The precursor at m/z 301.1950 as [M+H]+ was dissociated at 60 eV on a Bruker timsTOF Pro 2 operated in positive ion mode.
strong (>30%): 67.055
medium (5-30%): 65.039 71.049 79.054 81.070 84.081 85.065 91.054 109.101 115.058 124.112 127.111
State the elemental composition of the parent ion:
C15H29N2O2S+
Neutral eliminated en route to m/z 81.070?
C9H20N2O2S
Determine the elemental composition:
C15H28N2O2S
Total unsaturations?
3
Translate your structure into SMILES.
CSC1CCC(NC(=O)NCCCC2CCCCO2)C1
